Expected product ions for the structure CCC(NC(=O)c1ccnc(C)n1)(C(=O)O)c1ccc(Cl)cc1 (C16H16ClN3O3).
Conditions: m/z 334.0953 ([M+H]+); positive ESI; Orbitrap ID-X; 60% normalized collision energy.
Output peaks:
43.0180:163 54.0340:205[C3H4N+] 57.0337:160[C3H5O+] 91.0545:221 93.0451:768[C5H5N2+] 95.0495:604 95.0607:374[C5H7N2+] 110.0717:223[C5H8N3+] 113.0157:999[C6H6Cl+] 115.0547:188[C9H7+] 116.0625:356[C9H8+] 125.0158:724[C7H6Cl+] 138.0668:460[C6H8N3O+] 141.0108:958[C7H6ClO+] 151.0318:155[C9H8Cl+] 168.0585:154[C9H11ClN+]
